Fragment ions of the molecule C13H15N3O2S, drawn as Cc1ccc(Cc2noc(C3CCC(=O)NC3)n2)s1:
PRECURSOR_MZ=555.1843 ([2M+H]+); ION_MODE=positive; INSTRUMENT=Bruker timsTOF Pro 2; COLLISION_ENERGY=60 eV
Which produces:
TALL (over 30%): 111.0265; 153.0466
MEDIUM (5 to 30%): 70.0660; 98.0596; 113.0301; 136.0222; 194.0650
CCS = 215.4
